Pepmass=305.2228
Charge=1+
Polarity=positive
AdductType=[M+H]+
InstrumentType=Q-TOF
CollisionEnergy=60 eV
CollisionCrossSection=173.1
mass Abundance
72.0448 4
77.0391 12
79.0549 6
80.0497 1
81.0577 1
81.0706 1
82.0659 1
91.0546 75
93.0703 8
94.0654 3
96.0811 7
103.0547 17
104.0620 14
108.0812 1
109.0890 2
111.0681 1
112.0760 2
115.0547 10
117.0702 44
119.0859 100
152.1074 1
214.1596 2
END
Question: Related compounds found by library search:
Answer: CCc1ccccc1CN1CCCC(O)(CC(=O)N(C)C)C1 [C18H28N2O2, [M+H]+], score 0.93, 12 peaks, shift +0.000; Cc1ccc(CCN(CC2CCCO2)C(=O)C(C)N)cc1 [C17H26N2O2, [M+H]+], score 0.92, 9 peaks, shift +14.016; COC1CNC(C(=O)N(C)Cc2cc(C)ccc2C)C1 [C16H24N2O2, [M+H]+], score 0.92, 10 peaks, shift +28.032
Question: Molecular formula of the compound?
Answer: C18H28N2O2
Question: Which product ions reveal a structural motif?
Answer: 91.0546 = benzyl/tropylium, 77.0391 = phenyl
Question: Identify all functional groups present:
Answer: amide; alcohol; tertiary amine; benzene ring; piperidine
Question: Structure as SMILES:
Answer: c1c(C)cccc1CCN1CCCC(O)(CC(=O)N(C)C)C1
